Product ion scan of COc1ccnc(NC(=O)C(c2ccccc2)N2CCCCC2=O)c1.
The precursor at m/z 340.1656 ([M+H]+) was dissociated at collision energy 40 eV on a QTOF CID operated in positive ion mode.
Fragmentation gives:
322.155  0.029 "C19H20N3O2+"
294.160  0.100 "C18H20N3O+"
216.102  0.082 "C13H14NO2+"
213.103  0.039 "C13H13N2O+"
188.108  1.000 "C12H14NO+"
170.097  0.037 "C12H12N+"
160.113  0.143 "C11H14N+"
145.102  0.049 "C11H13+"
145.065  0.042 "C10H9O+"
143.086  0.059 "C11H11+"
125.071  0.196 "C6H9N2O+"
117.070  0.056 "C9H9+"
105.034  0.036
91.055  0.141 "C7H7+"
82.066  0.159 "C5H8N+"
Ion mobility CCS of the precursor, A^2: 182.6
